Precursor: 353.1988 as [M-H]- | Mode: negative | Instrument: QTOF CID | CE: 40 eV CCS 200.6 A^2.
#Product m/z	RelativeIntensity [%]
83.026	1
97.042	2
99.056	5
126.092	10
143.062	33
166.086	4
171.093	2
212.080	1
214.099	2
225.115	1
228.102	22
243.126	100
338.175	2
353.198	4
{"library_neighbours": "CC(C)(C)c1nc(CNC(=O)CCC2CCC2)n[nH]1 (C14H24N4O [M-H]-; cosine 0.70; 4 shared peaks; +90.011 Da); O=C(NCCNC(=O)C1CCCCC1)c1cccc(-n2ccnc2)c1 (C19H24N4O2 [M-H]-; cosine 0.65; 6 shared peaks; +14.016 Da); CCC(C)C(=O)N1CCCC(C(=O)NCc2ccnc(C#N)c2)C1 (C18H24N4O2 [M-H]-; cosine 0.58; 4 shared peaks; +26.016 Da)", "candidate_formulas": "C14H32Cl2N6 (-1.3 ppm), C20H26N4O2 (+1.4 ppm), C19H30O6 (+5.2 ppm), C18H36Cl2O2 (-8.9 ppm), C8H23F5N10 (+9.4 ppm); 40 CHNOPSFCl formulas within 10 ppm", "formula": "C20H26N4O2", "smiles": "CC(NC(=O)CNC(=O)C1CCCCC1)c1ccc(-n2ccnc2)cc1"}
